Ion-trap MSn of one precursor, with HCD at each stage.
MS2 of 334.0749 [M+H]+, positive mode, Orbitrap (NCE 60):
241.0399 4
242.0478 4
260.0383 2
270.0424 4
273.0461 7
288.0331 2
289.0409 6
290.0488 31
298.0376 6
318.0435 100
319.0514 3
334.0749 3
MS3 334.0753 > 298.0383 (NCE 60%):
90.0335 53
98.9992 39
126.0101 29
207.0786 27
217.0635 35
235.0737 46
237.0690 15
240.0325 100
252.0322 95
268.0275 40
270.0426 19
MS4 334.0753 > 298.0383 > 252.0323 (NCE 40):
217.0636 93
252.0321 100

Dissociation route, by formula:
C16H14ClFN3O2+ -(CH5F)-> C15H9ClN3O2+ -(CH2O2)-> C14H7ClN3+
formula	C16H13ClFN3O2
class	Benzodiazines
smiles	COc1cc2ncnc(Nc3ccc(Cl)cc3F)c2cc1OC
